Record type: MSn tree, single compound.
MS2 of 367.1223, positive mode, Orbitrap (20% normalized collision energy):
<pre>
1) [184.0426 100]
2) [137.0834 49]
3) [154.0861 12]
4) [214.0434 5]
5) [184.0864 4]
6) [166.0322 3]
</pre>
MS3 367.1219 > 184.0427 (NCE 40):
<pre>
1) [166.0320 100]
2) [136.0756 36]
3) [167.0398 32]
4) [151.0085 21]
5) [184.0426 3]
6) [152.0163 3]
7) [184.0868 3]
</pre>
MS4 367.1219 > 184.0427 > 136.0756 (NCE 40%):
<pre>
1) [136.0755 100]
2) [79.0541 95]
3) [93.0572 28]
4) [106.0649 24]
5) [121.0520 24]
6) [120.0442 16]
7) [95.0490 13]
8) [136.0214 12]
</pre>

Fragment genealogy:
C19H19N4O2S+ -(C11H9N3)-> C8H10NO2S+ -(OS)-> C8H10NO+
{"adduct": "[M+H]+", "formula": "C19H18N4O2S", "class": "Sulfinylbenzimidazoles", "smiles": "COc1ccnc(C[S+]([O-])c2nc3ccc(-n4cccc4)cc3[nH]2)c1C"}
